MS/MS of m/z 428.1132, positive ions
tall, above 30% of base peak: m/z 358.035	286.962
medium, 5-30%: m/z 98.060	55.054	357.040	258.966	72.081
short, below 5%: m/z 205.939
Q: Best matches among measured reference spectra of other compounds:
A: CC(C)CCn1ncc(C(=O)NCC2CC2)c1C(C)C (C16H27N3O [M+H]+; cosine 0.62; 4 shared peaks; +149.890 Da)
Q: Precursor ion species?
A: [M+H]+
Q: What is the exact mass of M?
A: 427.1058
Q: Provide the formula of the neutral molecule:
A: C18H25N3O3S3
Q: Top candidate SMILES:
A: CCC(C)(C)NS(=O)(=O)c1cc(-c2nc(C)c(C(=O)N3CCCC3)s2)cs1
Q: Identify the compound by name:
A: 4-[4-METHYL-5-(PYRROLIDINE-1-CARBONYL)-1,3-THIAZOL-2-YL]-N-(2-METHYLBUTAN-2-YL)THIOPHENE-2-SULFONAMIDE
Q: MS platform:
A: Orbitrap ID-X
Q: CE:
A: 45% (normalized)
